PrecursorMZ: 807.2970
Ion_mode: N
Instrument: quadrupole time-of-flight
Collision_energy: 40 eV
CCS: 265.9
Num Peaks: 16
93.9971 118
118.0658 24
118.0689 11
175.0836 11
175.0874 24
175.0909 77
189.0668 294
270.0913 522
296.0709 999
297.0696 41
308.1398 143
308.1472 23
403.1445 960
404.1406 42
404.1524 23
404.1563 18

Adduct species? [2M-H]-. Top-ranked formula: C19H24N4O4S. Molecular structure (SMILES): CNS(=O)(=O)Cc1ccc(CNC(=O)CNC(=O)NCc2ccccc2)cc1.
